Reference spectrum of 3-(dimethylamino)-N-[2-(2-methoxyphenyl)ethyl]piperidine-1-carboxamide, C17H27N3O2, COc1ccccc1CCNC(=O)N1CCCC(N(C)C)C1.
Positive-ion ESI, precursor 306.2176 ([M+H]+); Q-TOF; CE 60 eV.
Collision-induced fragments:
mz,intensity
77.039,6
79.054,7
82.065,5
84.081,100
103.054,7
105.070,15
135.081,7
